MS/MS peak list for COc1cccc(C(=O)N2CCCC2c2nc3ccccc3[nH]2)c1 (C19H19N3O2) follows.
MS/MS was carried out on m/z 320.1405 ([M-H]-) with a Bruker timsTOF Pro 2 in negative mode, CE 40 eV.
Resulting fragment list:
over 30%: 157.077 [C10H9N2-] | 5 to 30%: 169.077 [C11H9N2-] 131.062 [C8H7N2-] | up to 5%: 167.062 [C11H7N2-] 156.069 [C10H8N2-] 150.056 [C8H8NO2-] 130.054 [C8H6N2-]
Collision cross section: 174.8
